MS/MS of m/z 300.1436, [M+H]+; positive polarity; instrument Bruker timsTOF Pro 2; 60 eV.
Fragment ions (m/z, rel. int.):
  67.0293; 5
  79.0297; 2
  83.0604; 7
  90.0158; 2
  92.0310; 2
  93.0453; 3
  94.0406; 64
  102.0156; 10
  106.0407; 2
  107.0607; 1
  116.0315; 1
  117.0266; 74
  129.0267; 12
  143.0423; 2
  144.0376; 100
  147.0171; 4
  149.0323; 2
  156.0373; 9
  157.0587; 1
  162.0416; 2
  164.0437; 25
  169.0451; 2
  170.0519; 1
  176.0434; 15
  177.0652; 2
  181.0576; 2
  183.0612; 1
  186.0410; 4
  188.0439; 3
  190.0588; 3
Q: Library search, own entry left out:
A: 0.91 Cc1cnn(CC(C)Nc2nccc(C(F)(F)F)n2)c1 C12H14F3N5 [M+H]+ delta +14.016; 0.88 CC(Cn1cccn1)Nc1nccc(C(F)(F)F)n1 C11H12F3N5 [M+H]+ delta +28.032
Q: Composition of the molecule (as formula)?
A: C13H16F3N5
Q: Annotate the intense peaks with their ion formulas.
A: 176.0434 C6H5F3N3+, 164.0437 C5H5F3N3+, 144.0376 C5H4F2N3+, 129.0267 C5H3F2N2+, 94.0406 C4H4N3+
Q: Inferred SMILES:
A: c1cc(C(F)(F)F)nc(NC(C)C(C)n2cc(C)cn2)n1
